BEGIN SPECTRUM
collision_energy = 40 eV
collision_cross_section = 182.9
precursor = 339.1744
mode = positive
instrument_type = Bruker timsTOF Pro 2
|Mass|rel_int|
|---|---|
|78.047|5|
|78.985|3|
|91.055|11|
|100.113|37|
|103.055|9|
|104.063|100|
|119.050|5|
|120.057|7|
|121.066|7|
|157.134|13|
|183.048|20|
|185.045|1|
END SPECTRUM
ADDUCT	[M+H]+
DIAGNOSTIC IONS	91.055 = benzyl/tropylium
FORMULA	C17H26N2O3S
SMILES	C1C(C)CCCN1C(=O)CNC(CS(C)(=O)=O)c1ccccc1
